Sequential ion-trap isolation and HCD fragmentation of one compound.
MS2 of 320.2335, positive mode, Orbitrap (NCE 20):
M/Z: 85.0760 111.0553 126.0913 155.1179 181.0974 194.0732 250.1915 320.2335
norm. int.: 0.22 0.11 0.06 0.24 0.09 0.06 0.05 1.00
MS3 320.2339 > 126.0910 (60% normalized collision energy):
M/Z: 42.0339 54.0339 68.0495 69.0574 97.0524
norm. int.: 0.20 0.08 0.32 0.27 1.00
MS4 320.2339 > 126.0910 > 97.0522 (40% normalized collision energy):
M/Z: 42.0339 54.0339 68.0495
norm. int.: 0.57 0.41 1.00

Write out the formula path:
C18H30N3O2+ -(C11H18N2O)-> C7H12NO+ -(C2H5)-> C5H7NO+
ADDUCT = [M+H]+
FORMULA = C18H29N3O2
NAME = 3-[(1R,2S)-2-cyclohexylcyclopropyl]-1-[(4-methyl-2-propyl-1,3-oxazol-5-yl)methyl]urea
SMILES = CCCc1nc(C)c(CNC(=O)NC2CC2C2CCCCC2)o1
